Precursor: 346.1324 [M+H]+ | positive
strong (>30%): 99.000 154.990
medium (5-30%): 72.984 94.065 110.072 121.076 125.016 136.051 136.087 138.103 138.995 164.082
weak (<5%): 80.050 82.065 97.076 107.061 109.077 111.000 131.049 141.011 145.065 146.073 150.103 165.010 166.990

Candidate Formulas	C18H20ClN3O2 (+2.1 ppm), C10H25Cl2N7S (-5.2 ppm), C14H24N3O3PS (-7.2 ppm); 67 CHNOPSFCl formulas within 10 ppm
Formula	C18H20ClN3O2
Smiles	Cn1nc2c(c1NC(=O)c1c(Cl)cccc1OCC1CC1)CCC2
Instrument	Bruker timsTOF Pro 2
Collision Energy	60 eV
Ccs	182.7
